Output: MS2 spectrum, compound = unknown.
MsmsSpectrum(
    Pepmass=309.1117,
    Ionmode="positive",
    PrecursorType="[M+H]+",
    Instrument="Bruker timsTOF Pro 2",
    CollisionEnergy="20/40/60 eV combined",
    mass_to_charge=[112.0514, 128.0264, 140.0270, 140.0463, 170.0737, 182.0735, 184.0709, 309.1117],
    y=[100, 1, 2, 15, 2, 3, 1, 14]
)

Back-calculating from [M+H]+, 309.1117 - 1.0073 yields a neutral mass of 308.1044 Da.
Entry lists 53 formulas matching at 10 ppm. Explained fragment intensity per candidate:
C14H17ClN4O2 +1.4 ppm, 100%
C19H16O4 -1.4 ppm, 100%
C14H16F4O3 +2.8 ppm, 100%
C16H17FO5 -5.1 ppm, 100%
The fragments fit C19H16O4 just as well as C14H17ClN4O2, but the true formula is C14H17ClN4O2 (+1.4 ppm, RDBE 8).
Fragment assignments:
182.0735 C10H13ClN+, loss of C4H5N3O2
140.0463 C5H6N3O2+, loss of C9H12ClN
112.0514 C4H6N3O+, loss of C10H12ClNO
The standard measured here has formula C14H17ClN4O2 and structure CCCN(C(=O)Cn1ncn(C)c1=O)c1ccc(Cl)cc1.
